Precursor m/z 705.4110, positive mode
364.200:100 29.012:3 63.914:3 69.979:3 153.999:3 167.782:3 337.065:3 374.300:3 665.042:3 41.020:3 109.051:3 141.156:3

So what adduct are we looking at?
[2M+Na]+
From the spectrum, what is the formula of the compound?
C20H27N3O2
Annotated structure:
CN(C(=O)CCc1nc2ccccc2c(=O)[nH]1)C1CCCCCCC1
Instrument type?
Bruker timsTOF Pro 2
Energy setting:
20/40/60 eV combined
Collision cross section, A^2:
272.8
